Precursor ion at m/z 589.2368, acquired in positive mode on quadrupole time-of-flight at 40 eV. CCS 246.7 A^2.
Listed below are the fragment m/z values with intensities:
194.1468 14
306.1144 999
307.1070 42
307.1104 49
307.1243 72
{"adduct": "[2M+Na]+", "neutral_mass": "283.1242", "formula": "C14H21NO3S", "fragments": "306.1144 C14H21NNaO3S+"}
